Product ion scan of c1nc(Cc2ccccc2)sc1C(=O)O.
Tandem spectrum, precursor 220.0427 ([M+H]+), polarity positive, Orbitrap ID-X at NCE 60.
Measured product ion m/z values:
43.0177 3
44.9791 11
54.0336 19
57.9869 4
58.9947 12
65.0382 8
70.0284 56
70.9947 3
83.9899 7 C3H2NS+
86.0056 60 C3H4NS+
86.9896 8
91.0539 100 C7H7+
98.0056 19 C4H4NS+
114.0006 24 C4H4NOS+
141.9956 32 C5H4NO2S+
